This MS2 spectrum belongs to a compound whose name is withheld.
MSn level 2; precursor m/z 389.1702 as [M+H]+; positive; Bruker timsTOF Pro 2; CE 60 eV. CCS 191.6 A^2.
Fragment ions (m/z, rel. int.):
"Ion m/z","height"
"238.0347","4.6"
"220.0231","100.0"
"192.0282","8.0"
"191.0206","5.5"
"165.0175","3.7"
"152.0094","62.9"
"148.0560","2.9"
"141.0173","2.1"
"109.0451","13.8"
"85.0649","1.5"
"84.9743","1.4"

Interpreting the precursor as [M+H]+ gives M = 389.1702 - 1.0073, i.e. 388.1629 Da.
112 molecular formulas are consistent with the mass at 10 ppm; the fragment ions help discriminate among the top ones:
C15H33ClN2O3S2 +2.1 ppm, 94%
C21H25FN2O2S +2.2 ppm, 100%
C13H21FN8O5 +2.7 ppm, 97%
C11H23F3N8O2S +3.2 ppm, 95%
Taking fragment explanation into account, C21H25FN2O2S ranks highest (+2.2 ppm; RDBE 10).
What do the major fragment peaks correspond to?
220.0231 C11H7FNOS+, loss of C10H19NO
192.0282 C10H7FNS+, loss of C11H19NO2
191.0206 C10H6FNS+, loss of C11H20NO2
109.0451 C7H6F+, loss of C14H20N2O2S; fluorobenzyl
Annotation: O=C(c1csc(Cc2cccc(F)c2)n1)N(CC1CCCO1)C1CCCC1, C21H25FN2O2S
